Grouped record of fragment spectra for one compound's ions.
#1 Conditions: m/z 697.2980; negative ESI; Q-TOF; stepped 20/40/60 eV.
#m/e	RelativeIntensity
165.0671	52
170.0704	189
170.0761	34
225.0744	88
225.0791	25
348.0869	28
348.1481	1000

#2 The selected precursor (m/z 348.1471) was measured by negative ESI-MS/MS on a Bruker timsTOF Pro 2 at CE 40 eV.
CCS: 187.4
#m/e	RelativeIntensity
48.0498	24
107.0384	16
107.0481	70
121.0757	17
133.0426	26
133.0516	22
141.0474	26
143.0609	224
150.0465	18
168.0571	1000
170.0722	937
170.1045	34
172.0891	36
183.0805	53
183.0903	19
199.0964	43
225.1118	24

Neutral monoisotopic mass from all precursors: 349.1526 from 697.2980 as [2M-H]-, 349.1544 from 348.1471 as [M-H]-.
1. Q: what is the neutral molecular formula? C19H19N5O2
2. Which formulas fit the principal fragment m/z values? from the [M-H]- precursor, 172.0891 C10H10N3-, 168.0571 C10H6N3-
3. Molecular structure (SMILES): COc1cccnc1CC(=O)N1CCc2nc[nH]c2C1c1cccnc1
4. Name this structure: 2-(3-methoxypyridin-2-yl)-1-[4-(pyridin-3-yl)-3H,4H,5H,6H,7H-imidazo[4,5-c]pyridin-5-yl]ethan-1-one
